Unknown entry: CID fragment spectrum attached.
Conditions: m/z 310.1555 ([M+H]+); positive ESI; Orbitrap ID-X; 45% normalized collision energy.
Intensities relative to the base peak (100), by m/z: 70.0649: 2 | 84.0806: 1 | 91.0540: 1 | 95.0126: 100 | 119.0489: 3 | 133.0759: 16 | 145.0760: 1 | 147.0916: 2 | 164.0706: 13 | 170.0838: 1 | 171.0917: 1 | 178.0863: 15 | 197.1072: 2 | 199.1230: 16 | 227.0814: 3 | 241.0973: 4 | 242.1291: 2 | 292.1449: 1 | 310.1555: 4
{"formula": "C18H19N3O2", "smiles": "Cn1c(C2CCCCN2C(=O)c2ccco2)nc2ccccc21"}
